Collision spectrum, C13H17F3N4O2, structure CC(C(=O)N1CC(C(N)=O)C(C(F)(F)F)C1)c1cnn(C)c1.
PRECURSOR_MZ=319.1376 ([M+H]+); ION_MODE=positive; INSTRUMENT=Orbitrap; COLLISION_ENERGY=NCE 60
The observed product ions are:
[42.0338]=4 C2H4N+
[56.0494]=2 C3H6N+
[68.0494]=7 C4H6N+
[82.0650]=7 C5H8N+
[83.0602]=2 C4H7N2+
[109.0759]=100 C6H9N2+
[138.0525]=4 C5H7F3N+
[166.0476]=6 C6H7F3NO+
